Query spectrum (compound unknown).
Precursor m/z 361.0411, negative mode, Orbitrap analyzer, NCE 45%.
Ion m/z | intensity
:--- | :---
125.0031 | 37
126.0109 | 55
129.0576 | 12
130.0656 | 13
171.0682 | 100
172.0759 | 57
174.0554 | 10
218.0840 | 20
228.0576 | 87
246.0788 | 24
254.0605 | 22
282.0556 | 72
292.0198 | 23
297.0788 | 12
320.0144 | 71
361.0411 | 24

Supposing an [M-H]- ion, M works out to 361.0411 + 1.0073 = 362.0484 Da.
82 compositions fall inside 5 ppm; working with C17H15ClN2O3S (-2.2 ppm; RDBE 11).
Fragment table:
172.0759 C11H10NO-, loss of C6H4ClNO2S
130.0656 C9H8N-, loss of C8H6ClNO3S
129.0576 C9H7N-, loss of C8H7ClNO3S
126.0109 C6H5ClN-, loss of C11H9NO3S
Matched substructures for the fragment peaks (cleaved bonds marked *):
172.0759 *c1ccc(-c2c(C)noc2C)cc1
126.0109 *Nc1ccc(Cl)cc1
Name: N-(4-CHLOROPHENYL)-4-(3,5-DIMETHYL-1,2-OXAZOL-4-YL)BENZENE-1-SULFONAMIDE; Formula: C17H15ClN2O3S; SMILES: Cc1noc(C)c1-c1ccc(S(=O)(=O)Nc2ccc(Cl)cc2)cc1
